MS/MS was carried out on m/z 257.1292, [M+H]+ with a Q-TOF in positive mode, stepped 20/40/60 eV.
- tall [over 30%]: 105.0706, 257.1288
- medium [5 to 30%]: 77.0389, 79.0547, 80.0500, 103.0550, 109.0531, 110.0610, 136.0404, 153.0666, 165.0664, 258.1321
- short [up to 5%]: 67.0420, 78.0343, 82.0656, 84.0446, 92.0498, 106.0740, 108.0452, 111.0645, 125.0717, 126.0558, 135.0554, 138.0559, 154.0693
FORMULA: C15H16N2O2
SMILES: Cc1ccccc1CNC(=O)c1ccn(C)c(=O)c1
NAME: 1-methyl-N-[(2-methylphenyl)methyl]-2-oxo-1,2-dihydropyridine-4-carboxamide
